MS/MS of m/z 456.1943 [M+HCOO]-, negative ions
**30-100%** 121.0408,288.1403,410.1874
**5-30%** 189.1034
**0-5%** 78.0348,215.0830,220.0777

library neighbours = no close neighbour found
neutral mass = 411.1958
formula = C23H26FN3O3
fragments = 410.1874 C23H25FN3O3-; 288.1403 C17H19FNO2-; 121.0408 C6H5N2O-
smiles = O=C(NC1(c2ccc(F)cc2)CCOCC1)C1CCN(C(=O)c2cccnc2)CC1
instrument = Bruker timsTOF Pro 2
collision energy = 40 eV
ccs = 211.0
